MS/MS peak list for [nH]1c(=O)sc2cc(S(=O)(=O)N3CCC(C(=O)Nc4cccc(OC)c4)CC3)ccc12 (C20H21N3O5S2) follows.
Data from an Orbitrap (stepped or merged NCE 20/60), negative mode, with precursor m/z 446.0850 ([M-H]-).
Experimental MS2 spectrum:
446.0852 54, 242.9896 4, 228.9740 6, 213.9632 3, 212.9553 8, 164.9882 32, 151.9805 14, 150.0012 8, 148.9934 100, 139.9806 3, 124.9935 9, 120.0085 4, 109.9826 3, 108.0449 2, 41.9981 3
